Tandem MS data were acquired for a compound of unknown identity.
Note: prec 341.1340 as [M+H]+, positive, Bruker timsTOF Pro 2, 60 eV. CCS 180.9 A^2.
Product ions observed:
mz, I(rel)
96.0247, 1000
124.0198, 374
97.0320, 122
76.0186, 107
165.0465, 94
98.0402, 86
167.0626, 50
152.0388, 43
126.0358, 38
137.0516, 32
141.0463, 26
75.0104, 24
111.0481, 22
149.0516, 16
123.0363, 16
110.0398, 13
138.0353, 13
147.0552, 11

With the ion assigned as [M+H]+, the free molecule has mass 341.1340 - 1.0073 = 340.1267.
Taking C16H21FN2O3S from the 68 candidates at 10 ppm (+3.0 ppm error, RDBE 7).
What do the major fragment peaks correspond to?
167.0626 C8H8FN2O+, loss of C8H14O2S
165.0465 C8H6FN2O+, loss of C8H16O2S
137.0516 C7H6FN2+, loss of C9H16O3S
126.0358 C6H5FNO+, loss of C10H17NO2S
124.0198 C6H3FNO+, loss of C10H19NO2S
98.0402 C5H5FN+, loss of C11H17NO3S
96.0247 C5H3FN+, loss of C11H19NO3S
76.0186 C5H2N+, loss of C11H20FNO3S
Substructures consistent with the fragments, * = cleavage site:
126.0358 *C(=O)c1cncc(F)c1
124.0198 *C(=O)c1cncc(F)c1
98.0402 *c1cncc(F)c1
96.0247 *c1cncc(F)c1
Final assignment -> N-cyclohexyl-N-(1,1-dioxo-1lambda6-thiolan-3-yl)-5-fluoropyridine-3-carboxamide, C16H21FN2O3S, O=C(c1cncc(F)c1)N(C1CCCCC1)C1CCS(=O)(=O)C1
